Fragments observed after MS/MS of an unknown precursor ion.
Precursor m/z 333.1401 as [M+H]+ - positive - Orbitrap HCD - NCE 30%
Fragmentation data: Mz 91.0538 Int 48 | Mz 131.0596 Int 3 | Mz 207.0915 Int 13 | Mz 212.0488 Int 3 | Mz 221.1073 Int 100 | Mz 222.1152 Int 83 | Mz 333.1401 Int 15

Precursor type [M+H]+; M(neutral) = 333.1401 - 1.0073 = 332.1328 Da.
Taking C21H17FN2O from the 33 candidates at 5 ppm (+1.0 ppm error, RDBE 14).
Top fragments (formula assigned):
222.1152 C15H14N2+, loss of C6H4FO
221.1073 C15H13N2+, loss of C6H5FO
207.0915 C14H11N2+, loss of C7H7FO
91.0538 C7H7+, loss of C14H11FN2O; benzyl/tropylium
Substructures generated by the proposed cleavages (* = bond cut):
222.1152 *Cc1nc2ccccc2n1Cc1ccccc1
221.1073 *Cc1nc2ccccc2n1Cc1ccccc1
207.0915 *c1nc2ccccc2n1Cc1ccccc1
91.0538 *Cc1ccccc1
In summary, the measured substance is Fc1ccc(OCc2nc3ccccc3n2Cc2ccccc2)cc1, of composition C21H17FN2O.
